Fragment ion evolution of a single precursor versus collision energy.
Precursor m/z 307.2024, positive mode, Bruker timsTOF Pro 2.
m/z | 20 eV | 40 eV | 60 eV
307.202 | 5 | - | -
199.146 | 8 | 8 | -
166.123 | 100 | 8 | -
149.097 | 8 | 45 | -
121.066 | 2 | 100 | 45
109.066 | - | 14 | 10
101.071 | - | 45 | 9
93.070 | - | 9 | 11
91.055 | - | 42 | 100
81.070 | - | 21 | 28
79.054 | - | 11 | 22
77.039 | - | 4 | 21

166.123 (C10H16NO+) dominates at low energy and 91.055 (C7H7+) at high energy.
Q: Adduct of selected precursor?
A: [M+H]+
Q: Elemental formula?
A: C17H26N2O3
Q: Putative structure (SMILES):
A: Cc1cccc(OCC(C)NC(=O)NC2CCC(O)CC2)c1
